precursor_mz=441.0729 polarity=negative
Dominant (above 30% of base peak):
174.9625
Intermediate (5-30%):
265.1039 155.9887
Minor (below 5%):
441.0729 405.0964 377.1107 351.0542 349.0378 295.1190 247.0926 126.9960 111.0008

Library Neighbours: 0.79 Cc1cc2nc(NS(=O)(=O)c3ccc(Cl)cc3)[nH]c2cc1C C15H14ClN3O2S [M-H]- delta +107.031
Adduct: [M-H]-
Formula: C21H21ClF2O4S
Neutral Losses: ClH (hydrogen chloride) to 405.0964
Class: Fatty Acyls / Fatty acids and conjugates
Smiles: O=C(O)CCC1CCC(c2cc(F)ccc2F)(S(=O)(=O)c2ccc(Cl)cc2)CC1
Instrument: Orbitrap ID-X
Collision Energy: NCE 30%
